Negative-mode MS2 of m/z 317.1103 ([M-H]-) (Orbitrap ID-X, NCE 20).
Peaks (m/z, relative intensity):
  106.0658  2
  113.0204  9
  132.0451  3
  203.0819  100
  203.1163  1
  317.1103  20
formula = C17H16F2N2O2
smiles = Fc1c(F)cccc1C(=O)Nc1cc(C(=O)NCC)ccc1C
